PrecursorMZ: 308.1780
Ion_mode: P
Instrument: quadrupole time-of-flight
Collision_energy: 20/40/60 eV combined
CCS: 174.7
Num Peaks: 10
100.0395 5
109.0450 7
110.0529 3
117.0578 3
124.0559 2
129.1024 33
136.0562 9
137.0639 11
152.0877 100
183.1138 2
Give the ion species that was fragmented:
[M+H]+
From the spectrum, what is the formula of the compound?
C16H22FN3O2
Note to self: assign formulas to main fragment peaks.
152.0877 C9H11FN+, 137.0639 C8H8FN+, 136.0562 C8H7FN+, 129.1024 C6H13N2O+, 109.0450 C7H6F+
Suggested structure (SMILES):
Cc1cc(NC(C)C(=O)N(C)CC(=O)NC2CC2)ccc1F
